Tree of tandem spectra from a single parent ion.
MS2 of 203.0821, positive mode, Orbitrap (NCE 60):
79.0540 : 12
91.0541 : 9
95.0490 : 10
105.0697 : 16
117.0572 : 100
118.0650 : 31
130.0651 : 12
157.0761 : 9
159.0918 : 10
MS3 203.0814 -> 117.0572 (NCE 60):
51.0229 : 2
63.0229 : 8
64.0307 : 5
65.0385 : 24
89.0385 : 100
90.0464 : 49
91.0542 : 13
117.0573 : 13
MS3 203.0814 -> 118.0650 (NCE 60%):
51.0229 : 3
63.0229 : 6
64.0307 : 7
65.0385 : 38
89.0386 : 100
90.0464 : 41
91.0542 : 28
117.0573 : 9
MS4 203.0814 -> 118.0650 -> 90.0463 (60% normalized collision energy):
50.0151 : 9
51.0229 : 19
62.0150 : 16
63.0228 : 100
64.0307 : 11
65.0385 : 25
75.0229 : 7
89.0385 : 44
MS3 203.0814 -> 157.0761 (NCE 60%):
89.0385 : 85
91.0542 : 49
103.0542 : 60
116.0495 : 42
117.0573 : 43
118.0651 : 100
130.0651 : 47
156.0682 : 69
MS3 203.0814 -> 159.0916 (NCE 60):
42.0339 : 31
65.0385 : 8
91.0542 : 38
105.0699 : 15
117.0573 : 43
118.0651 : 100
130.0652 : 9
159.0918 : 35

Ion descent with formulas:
C11H11N2O2+ -(CH2O2)-> C10H9N2+
C11H11N2O2+ -(CO2)-> C10H11N2+
ADDUCT	[M+H]+
FORMULA	C11H10N2O2
SMILES	Cc1cc(-n2ccnc2)ccc1C(=O)O
